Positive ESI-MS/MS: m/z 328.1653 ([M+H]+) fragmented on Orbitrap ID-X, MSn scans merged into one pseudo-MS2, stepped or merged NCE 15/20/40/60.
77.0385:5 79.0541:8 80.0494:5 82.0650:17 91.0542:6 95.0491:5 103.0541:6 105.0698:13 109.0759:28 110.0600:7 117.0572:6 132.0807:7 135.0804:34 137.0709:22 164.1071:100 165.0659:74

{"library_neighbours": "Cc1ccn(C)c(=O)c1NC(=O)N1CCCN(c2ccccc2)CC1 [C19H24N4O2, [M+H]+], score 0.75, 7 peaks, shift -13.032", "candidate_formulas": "C18H21N3O3 (-0.8 ppm), C15H25ClF3NO (+1.1 ppm), C13H22ClN7O (+1.8 ppm); 18 CHNOPSFCl formulas within 5 ppm", "formula": "C18H21N3O3", "precursor_ion": "C18H22N3O3+", "smiles": "C1Cc2c(cccc2OC)CN1C(=O)Nc1c(C)ccn(C)c1=O"}
